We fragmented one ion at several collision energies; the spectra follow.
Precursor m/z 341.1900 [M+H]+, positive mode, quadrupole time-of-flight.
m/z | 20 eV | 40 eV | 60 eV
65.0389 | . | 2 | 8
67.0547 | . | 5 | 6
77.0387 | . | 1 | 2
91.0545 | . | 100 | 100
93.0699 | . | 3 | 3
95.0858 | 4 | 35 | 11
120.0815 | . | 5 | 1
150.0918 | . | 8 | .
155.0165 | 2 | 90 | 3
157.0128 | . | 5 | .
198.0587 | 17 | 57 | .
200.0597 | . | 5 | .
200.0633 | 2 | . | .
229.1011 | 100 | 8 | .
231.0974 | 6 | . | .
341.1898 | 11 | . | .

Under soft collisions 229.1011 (C10H17N2O2S+) leads; under hard collisions 91.0545 (C7H7+) leads.
1. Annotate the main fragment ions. 229.1011 C10H17N2O2S+, 198.0587 C9H12NO2S+, 155.0165 C7H7O2S+, 95.0858 C7H11+, 91.0545 C7H7+
2. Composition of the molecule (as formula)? C17H28N2O3S
3. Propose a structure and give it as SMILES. CN(Cc1cccc(S(=O)(=O)N(C)C)c1)C1(CO)CCCCC1
